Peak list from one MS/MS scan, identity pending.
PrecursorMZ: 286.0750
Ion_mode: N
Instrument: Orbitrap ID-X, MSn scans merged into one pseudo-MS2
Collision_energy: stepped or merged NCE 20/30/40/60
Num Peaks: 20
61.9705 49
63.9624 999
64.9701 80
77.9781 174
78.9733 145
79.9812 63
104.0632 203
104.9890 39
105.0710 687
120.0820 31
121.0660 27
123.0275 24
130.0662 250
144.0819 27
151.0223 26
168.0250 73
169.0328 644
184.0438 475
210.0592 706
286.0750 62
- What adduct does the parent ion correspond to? [M-H]-
- Which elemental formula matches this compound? C12H17NO5S
- Write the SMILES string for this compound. COCC(NS(=O)(=O)c1ccc(C)cc1C)C(=O)O
